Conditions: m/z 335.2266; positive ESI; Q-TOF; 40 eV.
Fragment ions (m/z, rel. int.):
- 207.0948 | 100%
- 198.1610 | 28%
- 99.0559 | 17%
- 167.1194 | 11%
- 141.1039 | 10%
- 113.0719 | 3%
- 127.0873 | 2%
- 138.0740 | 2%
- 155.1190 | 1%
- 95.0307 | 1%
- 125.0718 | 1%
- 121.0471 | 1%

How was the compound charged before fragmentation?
[M+H]+
Formula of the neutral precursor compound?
C15H28F2N4O2
Tentative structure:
CN1CCN(CCNC(=O)N2CC(OCC(F)F)C2)CC1(C)C
